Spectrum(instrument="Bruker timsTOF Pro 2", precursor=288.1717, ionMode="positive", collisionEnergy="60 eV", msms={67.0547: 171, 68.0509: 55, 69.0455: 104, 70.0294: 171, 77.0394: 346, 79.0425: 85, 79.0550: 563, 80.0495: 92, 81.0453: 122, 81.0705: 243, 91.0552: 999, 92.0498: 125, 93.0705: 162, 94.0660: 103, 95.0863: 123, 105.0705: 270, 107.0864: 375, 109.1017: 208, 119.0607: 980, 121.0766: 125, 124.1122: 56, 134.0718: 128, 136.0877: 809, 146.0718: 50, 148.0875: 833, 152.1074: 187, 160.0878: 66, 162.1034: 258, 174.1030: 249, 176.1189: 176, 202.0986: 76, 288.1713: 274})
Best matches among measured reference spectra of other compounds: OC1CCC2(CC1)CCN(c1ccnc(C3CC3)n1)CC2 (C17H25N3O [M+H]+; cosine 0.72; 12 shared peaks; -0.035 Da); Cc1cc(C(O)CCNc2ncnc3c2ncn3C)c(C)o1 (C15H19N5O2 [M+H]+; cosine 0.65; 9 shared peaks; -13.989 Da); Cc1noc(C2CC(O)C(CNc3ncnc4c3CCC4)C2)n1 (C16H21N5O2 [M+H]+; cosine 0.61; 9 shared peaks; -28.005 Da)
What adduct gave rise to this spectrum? [M+H]+
Candidate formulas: C9H21N9S (+1.3 ppm), C16H21N3O2 (+3.6 ppm), C13H25N3O2S (-8.1 ppm), C11H21F4N3O (+8.2 ppm), C11H19F2N7 (-9.0 ppm); 16 CHNOPSFCl formulas within 10 ppm
Composition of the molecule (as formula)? C16H21N3O2
Assign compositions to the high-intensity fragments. 148.0875 C8H10N3+, 119.0607 C7H7N2+, 91.0552 C7H7+
Anyone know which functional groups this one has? carboxylic acid, pyrimidine
Structure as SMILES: O=C(O)C1CC2CCC1CN(c1ccnc(C3CC3)n1)C2
What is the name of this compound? 3-(2-cyclopropylpyrimidin-4-yl)-3-azabicyclo[3.2.2]nonane-6-carboxylic acid
